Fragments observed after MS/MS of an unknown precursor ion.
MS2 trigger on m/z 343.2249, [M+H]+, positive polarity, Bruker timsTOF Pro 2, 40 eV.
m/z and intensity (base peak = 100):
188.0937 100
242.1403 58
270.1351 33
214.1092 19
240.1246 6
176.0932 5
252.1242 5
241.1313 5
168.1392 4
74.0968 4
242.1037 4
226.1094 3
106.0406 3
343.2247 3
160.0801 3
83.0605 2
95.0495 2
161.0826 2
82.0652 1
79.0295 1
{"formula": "C18H26N6O", "groups": "amide, piperidine, pyrazole", "smiles": "CCN(CC)C(=O)C1CCN(c2ccc(-n3ccc(C)n3)nn2)CC1"}
